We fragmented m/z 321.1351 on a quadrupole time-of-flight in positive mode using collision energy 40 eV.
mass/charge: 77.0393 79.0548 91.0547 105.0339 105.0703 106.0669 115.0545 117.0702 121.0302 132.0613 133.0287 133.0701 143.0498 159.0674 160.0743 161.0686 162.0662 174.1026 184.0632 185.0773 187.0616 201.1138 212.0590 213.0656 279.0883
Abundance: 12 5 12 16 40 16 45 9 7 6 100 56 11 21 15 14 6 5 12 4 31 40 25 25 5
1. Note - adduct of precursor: [M+H]+
2. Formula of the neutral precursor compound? C18H16N4O2
3. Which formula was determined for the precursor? C18H17N4O2+
4. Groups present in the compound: amide; benzene ring; pyridine; pyrazole
5. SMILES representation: O=C(Nc1cnccc1-n1cccn1)c1ccccc1OC1CC1
